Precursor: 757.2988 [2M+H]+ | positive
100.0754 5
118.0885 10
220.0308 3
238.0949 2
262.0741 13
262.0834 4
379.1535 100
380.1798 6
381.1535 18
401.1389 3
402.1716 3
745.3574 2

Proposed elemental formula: C18H23ClN4O3. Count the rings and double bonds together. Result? 9. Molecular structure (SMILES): CC(C)c1c(NC(=O)N2CC(O)CC2CO)cnn1-c1ccccc1Cl. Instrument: Bruker timsTOF Pro 2. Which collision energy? stepped 20/40/60 eV. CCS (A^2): 270.2.
